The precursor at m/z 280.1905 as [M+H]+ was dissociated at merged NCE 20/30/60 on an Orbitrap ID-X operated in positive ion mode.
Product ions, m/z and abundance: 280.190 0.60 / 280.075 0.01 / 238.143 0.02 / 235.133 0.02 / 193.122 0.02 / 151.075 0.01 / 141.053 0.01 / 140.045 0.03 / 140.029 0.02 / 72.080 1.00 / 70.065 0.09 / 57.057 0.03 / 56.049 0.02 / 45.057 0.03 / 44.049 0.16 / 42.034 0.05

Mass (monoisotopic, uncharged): 279.1834. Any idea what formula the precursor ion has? C16H26NO3+. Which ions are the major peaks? 72.080 C4H10N+, 70.065 C4H8N+, 44.049 C2H6N+. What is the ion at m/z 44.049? C2H6N+. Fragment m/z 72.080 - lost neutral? C12H16O3. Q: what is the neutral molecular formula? C16H25NO3. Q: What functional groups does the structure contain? ester, tertiary amine, benzene ring. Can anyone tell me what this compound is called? Moxisylyte. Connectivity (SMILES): c1(C)cc(OCCN(C)C)c(C(C)C)cc1OC(C)=O.
